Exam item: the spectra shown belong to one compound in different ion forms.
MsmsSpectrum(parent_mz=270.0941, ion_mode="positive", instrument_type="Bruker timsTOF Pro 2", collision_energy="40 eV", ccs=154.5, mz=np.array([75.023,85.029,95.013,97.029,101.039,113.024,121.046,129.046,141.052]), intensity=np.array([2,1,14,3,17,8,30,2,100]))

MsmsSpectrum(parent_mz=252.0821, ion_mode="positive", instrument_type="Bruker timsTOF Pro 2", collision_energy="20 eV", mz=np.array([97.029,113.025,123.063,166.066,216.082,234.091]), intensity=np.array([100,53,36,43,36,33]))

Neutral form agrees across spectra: 269.0868 from 270.0941 as [M+H]+, 269.0854 from 252.0821 as [M+H-H2O]+.
Formula: C13H13F2NO3
Fragments: from the [M+H-H2O]+ precursor, 216.082 C13H11FNO+, 166.066 C9H9FNO+, 97.029 C5H5O2+
Smiles: C1(C(=O)O)(C(=O)NCCc2c(F)cccc2F)CC1
